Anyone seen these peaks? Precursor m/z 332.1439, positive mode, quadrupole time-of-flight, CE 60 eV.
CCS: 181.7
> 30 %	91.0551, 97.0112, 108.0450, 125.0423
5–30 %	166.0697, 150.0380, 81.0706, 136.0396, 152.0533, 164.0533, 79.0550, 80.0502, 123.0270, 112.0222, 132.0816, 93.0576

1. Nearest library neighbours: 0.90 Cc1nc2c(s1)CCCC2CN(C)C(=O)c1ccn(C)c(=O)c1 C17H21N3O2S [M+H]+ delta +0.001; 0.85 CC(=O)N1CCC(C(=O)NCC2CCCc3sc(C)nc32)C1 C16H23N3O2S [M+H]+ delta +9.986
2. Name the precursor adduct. [M+H]+
3. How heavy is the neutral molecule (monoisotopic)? 331.1354
4. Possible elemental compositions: C12H24F2NO5P (+1.8 ppm), C15H15F2N7 (+2.8 ppm), C17H21N3O2S (+3.6 ppm); 52 CHNOPSFCl formulas within 10 ppm
5. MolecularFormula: C17H21N3O2S
6. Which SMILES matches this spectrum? Cc1cc(C(=O)N(C)CC2CCCc3sc(C)nc32)cc(O)n1
